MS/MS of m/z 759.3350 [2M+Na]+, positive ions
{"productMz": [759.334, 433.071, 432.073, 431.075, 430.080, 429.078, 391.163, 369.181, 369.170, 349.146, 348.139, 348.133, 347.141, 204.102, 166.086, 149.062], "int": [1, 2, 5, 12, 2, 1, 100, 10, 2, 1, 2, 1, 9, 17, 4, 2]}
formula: C21H24N2O4
groups: amide, lactam, benzene ring
smiles: CCOc1ccccc1C(=O)NC(C)c1ccc2c(c1)OC(CC)C(=O)N2
name: 2-ethoxy-N-[1-(2-ethyl-3-oxo-3,4-dihydro-2H-1,4-benzoxazin-7-yl)ethyl]benzamide
instrument: Bruker timsTOF Pro 2
collision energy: 20/40/60 eV combined
ccs: 269.4
